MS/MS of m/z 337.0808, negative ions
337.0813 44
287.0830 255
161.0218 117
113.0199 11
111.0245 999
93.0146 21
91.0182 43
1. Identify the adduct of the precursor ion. [M-H]-
2. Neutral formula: C16H13F3N2O3
3. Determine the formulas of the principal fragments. 287.0830 C15H12FN2O3-, 161.0218 C7H4F3O-, 91.0182 C6H3O-
4. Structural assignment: O=C(Nc1cnc2c(c1)COCC2)c1c(F)cccc1OC(F)F
5. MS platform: Bruker timsTOF Pro 2
6. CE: 20/40/60 eV combined
7. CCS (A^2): 186.2
